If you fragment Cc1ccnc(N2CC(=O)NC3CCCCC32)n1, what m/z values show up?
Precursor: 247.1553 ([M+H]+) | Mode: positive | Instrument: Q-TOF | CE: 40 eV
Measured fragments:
strong (>30%): 81.070 110.072 122.072 190.134
medium (5-30%): 79.055 93.045 98.097 148.087 202.134 219.161
weak (<5%): 77.039 174.104
Collision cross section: 160.2
